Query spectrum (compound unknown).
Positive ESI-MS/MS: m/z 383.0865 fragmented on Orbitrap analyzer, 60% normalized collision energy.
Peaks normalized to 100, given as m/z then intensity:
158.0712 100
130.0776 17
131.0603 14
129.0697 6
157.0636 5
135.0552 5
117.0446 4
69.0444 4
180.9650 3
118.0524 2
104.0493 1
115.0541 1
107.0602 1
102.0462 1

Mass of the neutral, [M+H]+ basis: 383.0865 - 1.0073 = 382.0792 Da
Allowing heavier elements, C19H19BrN4 fits at -0.2 ppm (RDBE 12).
Formulas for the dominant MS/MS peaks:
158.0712 C9H8N3+, loss of C10H12BrN
157.0636 C9H7N3+, loss of C10H13BrN
131.0603 C8H7N2+, loss of C11H13BrN2
130.0776 C10H10+, loss of C9H10BrN4
129.0697 C10H9+, loss of C9H11BrN4
Taken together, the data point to C1(CNC(c2cccnc2)c2ncc[nH]2)(c2cccc(Br)c2)CC1 (C19H19BrN4).
